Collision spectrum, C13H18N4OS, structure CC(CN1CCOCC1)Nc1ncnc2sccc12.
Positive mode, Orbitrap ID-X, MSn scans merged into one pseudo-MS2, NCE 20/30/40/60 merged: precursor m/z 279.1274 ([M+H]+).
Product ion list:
58.065	0.09 "C3H8N+"
64.018	0.03
128.107	0.08 "C7H14NO+"
135.001	0.23 "C6H3N2S+"
151.020	0.03 "C6H5N3S+"
151.032	0.09
152.028	0.05 "C6H6N3S+"
176.028	0.06 "C8H6N3S+"
178.043	0.03 "C8H8N3S+"
192.059	1.00 "C9H10N3S+"
279.128	0.27 "C13H19N4OS+"
